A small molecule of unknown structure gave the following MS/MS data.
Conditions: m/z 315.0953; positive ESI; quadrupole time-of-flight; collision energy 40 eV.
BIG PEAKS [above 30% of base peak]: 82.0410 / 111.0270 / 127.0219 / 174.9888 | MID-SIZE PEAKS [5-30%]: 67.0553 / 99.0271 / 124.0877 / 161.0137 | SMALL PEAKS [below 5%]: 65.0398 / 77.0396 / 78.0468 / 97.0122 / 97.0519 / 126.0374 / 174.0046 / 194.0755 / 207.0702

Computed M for [M+H]+: 315.0953 - 1.0073 = 314.0880
Formula: C12H18N4O2S2, +2.9 ppm, RDBE 6 (one of 65 candidates at 10 ppm).
Which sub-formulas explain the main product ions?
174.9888 C6H7O2S2+, loss of C6H12N4
161.0137 C3H5N4O2S+, loss of C9H14S
124.0877 C6H10N3+, loss of C6H9NO2S2
111.0270 C6H7S+, loss of C6H12N4O2S
99.0271 C5H7S+, loss of C7H12N4O2S
97.0519 C3H5N4+, loss of C9H14O2S2
82.0410 C3H4N3+, loss of C9H15NO2S2
Assigned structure Cc1cc(S(=O)(=O)NCc2ncnn2C(C)C)sc1C; molecular formula C12H18N4O2S2.
